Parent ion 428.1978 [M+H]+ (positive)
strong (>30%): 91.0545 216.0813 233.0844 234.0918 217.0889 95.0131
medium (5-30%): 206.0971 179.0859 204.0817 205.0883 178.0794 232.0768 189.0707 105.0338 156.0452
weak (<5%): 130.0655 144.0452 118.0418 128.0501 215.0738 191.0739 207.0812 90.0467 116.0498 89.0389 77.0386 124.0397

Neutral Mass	427.1896
Formula	C26H25N3O3
Fragments	234.0918 C16H12NO+; 233.0844 C16H11NO+; 217.0889 C16H11N+; 216.0813 C16H10N+; 91.0545 C7H7+
Groups	amide; benzene ring; indole; piperidine; furan
Smiles	O=C(NC1CCN(C(=O)c2ccco2)CC1)c1cc2ccccc2n1Cc1ccccc1
Name	1-benzyl-N-[1-(furan-2-carbonyl)piperidin-4-yl]-1H-indole-2-carboxamide
Instrument	Bruker timsTOF Pro 2
Collision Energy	60 eV
Ccs	198.7
